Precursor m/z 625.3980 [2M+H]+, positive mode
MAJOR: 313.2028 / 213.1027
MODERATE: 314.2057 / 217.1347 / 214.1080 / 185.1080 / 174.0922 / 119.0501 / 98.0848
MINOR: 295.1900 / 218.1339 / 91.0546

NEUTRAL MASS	312.1950
FORMULA	C18H24N4O
DIAGNOSTIC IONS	91.0546 = benzyl/tropylium
SMILES	Cc1cc(C)n(Cc2cccc(C(=O)N3CCNC(C)C3)c2)n1
INSTRUMENT	Bruker timsTOF Pro 2
COLLISION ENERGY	60 eV
CCS	254.6
